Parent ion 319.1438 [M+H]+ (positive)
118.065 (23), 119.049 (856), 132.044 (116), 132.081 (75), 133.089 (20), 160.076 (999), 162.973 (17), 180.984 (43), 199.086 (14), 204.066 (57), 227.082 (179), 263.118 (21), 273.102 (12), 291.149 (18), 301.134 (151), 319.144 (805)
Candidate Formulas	C20H18N2O2 (-1.0 ppm), C15H19ClN6 (+1.7 ppm), C11H24ClFN2O5 (+2.3 ppm); 22 CHNOPSFCl formulas within 5 ppm
Formula	C20H18N2O2
Precursor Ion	C20H19N2O2+
Fragments	301.134 C20H17N2O+, 227.082 C13H11N2O2+, 160.076 C10H10NO+
Neutral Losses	H2O (water) to 301.134
Name	1-{[5-(4-methylphenyl)-3-isoxazolyl]carbonyl}-1,2,3,4-tetrahydroquinoline
Smiles	Cc1ccc(-c2cc(C(=O)N3CCCc4ccccc43)no2)cc1
Instrument	Orbitrap ID-X
Collision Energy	NCE 20
